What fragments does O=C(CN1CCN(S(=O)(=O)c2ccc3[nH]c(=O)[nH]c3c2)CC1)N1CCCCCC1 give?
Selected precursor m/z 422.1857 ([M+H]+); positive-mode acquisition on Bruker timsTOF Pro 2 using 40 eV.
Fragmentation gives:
97.0762: 12% <C5H9N2+>; 99.0917: 3% <C5H11N2+>; 147.0558: 9%; 295.0868: 100% <C12H15N4O3S+>; 297.0848: 7%.
Collision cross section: 211.4
